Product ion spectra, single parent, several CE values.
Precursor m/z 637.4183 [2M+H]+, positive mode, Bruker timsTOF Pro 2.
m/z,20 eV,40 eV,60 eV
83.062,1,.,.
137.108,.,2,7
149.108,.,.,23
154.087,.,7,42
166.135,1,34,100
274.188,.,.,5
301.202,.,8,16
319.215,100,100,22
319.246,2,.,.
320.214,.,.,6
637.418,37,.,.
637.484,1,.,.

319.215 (C17H27N4O2+) is most intense at low collision energy but is overtaken by 166.135 (C9H16N3+) at high collision energy.
fragments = 319.215 C17H27N4O2+; 166.135 C9H16N3+; 154.087 C8H12NO2+; 149.108 C9H13N2+
formula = C17H26N4O2
smiles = CC1(C)Cc2[nH]ncc2CN(C(=O)CCC2(C)CCC(=O)N2)C1
